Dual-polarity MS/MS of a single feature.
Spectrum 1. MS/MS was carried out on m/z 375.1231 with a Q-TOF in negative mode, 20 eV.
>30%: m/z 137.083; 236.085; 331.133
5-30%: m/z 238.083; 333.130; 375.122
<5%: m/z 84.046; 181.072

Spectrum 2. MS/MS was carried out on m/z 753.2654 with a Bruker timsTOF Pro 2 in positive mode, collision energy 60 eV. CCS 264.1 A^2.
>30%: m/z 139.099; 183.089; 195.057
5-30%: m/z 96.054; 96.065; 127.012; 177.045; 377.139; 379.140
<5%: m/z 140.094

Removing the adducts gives 376.1304 from 375.1231 as [M-H]-, 376.1291 from 753.2654 as [2M+H]+.
1. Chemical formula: C18H21ClN4O3
2. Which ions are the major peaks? from the [2M+H]+ precursor, 195.057 C11H12ClO+, 183.089 C7H11N4O2+, 139.099 C6H11N4+, 96.054 C4H6N3+
3. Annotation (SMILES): Cc1nnc2n1CC(C(=O)O)N(C(=O)CC(C)Cc1ccc(Cl)cc1)C2
